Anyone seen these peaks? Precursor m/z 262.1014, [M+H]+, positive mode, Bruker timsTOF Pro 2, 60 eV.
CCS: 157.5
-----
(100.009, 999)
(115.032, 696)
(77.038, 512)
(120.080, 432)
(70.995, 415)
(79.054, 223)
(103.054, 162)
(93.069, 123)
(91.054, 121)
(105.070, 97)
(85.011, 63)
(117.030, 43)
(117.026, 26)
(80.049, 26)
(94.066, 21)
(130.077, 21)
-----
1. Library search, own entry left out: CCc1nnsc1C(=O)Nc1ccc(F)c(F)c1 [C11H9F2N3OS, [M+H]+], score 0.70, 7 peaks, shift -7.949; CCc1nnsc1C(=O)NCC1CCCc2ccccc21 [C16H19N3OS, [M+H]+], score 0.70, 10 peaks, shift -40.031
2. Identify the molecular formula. C13H15N3OS
3. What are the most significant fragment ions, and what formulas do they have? 120.080 C8H10N+, 115.032 C4H7N2S+, 103.054 C8H7+, 100.009 C3H4N2S+, 77.038 C6H5+
4. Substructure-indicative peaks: 77.038 = phenyl
5. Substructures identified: amide, benzene ring
6. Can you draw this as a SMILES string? CCc1nnsc1C(=O)Nc1ccc(C)cc1C
